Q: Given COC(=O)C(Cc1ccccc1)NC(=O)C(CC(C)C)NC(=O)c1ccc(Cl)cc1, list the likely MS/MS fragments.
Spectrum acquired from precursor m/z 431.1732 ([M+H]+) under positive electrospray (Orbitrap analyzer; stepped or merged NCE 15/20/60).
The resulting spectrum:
s, 30-100%: 120.0805 [C8H10N+],138.9942 [C7H4ClO+],180.1018 [C10H14NO2+]
m, 5-30%: 224.0837 [C12H15ClNO+],252.0783 [C13H15ClNO2+]
w, 0-5%: 121.0645 [C8H9O+]
